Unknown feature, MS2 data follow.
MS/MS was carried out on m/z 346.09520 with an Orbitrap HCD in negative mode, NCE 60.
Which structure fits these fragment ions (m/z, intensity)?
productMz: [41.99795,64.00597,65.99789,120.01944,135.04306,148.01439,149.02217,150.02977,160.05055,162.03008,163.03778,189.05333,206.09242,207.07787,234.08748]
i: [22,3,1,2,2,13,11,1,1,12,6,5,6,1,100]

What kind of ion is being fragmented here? [M-H]-. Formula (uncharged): C17H18ClN3O3. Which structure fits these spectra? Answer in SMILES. O=C1NC2=C(C(=O)N(CC3CCCO3)C2)C(c2ccccc2Cl)N1.
